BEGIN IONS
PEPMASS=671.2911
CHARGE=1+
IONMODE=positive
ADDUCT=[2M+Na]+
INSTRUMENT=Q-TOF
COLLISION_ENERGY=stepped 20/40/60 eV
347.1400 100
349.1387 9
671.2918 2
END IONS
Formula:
C16H24N2O3S
Assign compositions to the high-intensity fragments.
347.1400 C16H24N2NaO3S+
